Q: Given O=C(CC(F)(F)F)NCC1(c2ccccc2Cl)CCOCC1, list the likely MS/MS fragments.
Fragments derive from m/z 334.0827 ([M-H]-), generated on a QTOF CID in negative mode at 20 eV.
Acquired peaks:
Low, 0-5%	199.105
Mid, 5-30%	112.985; 131.049; 195.060; 195.063; 205.982
High, 30-100%	250.065; 334.082
CCS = 170.0
